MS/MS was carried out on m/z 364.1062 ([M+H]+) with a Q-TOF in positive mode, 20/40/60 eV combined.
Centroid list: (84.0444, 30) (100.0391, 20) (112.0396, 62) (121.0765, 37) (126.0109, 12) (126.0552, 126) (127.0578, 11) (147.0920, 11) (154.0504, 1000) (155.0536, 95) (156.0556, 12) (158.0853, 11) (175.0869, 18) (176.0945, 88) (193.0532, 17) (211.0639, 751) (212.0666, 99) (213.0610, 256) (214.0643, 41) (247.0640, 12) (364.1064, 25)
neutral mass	363.0986
precursor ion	C17H19ClN3O4+
fragments	211.0639 C10H12ClN2O+; 154.0504 C7H8NO3+; 126.0552 C6H8NO2+; 112.0396 C5H6NO2+
formula	C17H18ClN3O4
name	N-[2-chloro-5-(2-oxopyrrolidin-1-yl)phenyl]-3-(2,5-dioxopyrrolidin-1-yl)propanamide
smiles	O=C(CCN1C(=O)CCC1=O)Nc1cc(N2CCCC2=O)ccc1Cl
